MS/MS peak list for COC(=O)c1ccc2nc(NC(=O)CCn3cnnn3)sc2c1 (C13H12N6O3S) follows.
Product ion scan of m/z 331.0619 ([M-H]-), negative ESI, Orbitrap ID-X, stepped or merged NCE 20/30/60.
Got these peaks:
mz,intensity
42.0094,3
69.0202,84
147.9855,3
148.0092,9
175.0503,3
207.0230,100
249.0336,3
261.0337,30
331.0612,57
